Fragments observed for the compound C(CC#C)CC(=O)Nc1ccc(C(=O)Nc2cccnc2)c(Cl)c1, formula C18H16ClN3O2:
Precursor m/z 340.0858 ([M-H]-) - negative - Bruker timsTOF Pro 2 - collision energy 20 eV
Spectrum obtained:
- (151.9903, 4)
- (220.0536, 3)
- (236.0475, 4)
- (246.0455, 10)
- (272.0240, 56)
- (298.0769, 3)
- (304.1103, 27)
- (340.0867, 100)
Collision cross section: 186.9
